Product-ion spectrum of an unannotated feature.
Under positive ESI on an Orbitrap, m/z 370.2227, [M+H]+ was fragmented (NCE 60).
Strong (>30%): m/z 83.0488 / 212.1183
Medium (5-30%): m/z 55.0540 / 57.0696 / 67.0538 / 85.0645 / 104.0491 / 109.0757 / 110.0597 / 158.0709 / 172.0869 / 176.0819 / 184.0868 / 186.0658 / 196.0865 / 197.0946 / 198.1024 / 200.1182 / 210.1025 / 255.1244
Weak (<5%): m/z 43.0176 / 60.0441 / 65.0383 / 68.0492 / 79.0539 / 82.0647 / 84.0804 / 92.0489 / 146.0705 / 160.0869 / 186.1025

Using [M+H]+, the arithmetic 370.2227 - 1.0073 gives 369.2154 Da for M.
18 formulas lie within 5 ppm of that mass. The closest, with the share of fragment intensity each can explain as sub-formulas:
C12H31N7O4S -1.1 ppm, 65%
C20H27N5O2 -2.8 ppm, 100%
C11H29FN9O2P -3.1 ppm, 60%
On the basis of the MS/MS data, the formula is C20H27N5O2 (-2.8 ppm; 10 rings and double bonds).
My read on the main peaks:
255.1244 C14H15N4O+, loss of C6H13NO
212.1183 C13H14N3+, loss of C7H14N2O2
184.0868 C11H10N3+, loss of C9H18N2O2
110.0597 C6H8NO+, loss of C14H20N4O
109.0757 C6H9N2+, loss of C14H19N3O2
83.0488 C5H7O+, loss of C15H21N5O
67.0538 C5H7+, loss of C15H21N5O2
Structural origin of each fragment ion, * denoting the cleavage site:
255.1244 *C(=O)N1CCC(c2nc(-c3ccccc3)n[nH]2)CC1
212.1183 *CCC(CC*)c1nc(-c2ccccc2)n[nH]1
110.0597 *C(=O)N1CCC(*)CC1
83.0488 *C1CCOCC1
Best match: CN(C(=O)N1CCC(c2nc(-c3ccccc3)n[nH]2)CC1)C1CCOCC1 [C20H27N5O2]
